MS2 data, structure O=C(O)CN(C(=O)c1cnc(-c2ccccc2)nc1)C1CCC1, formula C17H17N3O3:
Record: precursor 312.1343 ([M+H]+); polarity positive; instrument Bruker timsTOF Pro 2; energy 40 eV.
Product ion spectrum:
mz,intensity
82.0295,37
104.0503,22
106.0296,16
108.0449,9
123.0564,9
137.0723,8
142.0662,21
155.0613,19
156.0685,11
181.0615,20
183.0566,100
185.0723,88
201.0670,41
212.0828,67
238.0983,8
258.0884,10
CCS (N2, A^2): 177.3
